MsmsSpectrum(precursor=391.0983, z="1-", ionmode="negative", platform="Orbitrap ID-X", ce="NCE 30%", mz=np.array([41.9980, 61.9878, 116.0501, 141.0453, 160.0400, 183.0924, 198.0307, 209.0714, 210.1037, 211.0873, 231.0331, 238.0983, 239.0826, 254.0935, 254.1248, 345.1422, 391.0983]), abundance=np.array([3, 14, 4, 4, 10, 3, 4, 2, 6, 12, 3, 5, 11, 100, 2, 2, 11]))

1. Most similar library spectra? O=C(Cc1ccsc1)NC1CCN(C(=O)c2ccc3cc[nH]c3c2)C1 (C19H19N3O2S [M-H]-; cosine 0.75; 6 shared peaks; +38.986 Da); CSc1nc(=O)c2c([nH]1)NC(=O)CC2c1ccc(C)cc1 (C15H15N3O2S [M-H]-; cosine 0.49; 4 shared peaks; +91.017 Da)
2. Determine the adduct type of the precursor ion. [M-H]-
3. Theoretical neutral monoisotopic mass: 392.1040
4. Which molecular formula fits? C21H17ClN4O2
5. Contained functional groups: amide, benzene ring, indole, pyrrolidine, aryl chloride
6. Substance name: 4-{2-[3-(3-CHLOROPHENYL)-1,2,4-OXADIAZOL-5-YL]PYRROLIDINE-1-CARBONYL}-1H-INDOLE
7. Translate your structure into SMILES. O=C(c1cccc2[nH]ccc12)N1CCCC1c1nc(-c2cccc(Cl)c2)no1
